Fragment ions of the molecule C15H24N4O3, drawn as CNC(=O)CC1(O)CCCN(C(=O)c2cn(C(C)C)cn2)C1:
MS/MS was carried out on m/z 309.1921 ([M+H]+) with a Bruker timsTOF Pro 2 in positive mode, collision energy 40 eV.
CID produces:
M/Z: 81.0698 95.0242 96.0811 137.0715
height: 2 81 6 100
label: [C6H9+] [C4H3N2O+] [C6H10N+] [C7H9N2O+]
Collision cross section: 172.7
